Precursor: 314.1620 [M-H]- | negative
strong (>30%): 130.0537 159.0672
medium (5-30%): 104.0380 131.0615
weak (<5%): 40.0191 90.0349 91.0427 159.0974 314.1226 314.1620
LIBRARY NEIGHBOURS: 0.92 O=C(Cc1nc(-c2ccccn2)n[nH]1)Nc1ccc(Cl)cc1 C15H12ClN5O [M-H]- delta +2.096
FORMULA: C16H21N5O2
PRECURSOR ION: C16H20N5O2-
SMILES: COCCC1(CNC(=O)Nc2cccc(-n3ccnn3)c2)CC1
INSTRUMENT: Orbitrap ID-X, MSn scans merged into one pseudo-MS2
COLLISION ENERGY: merged NCE 20/30/40/60
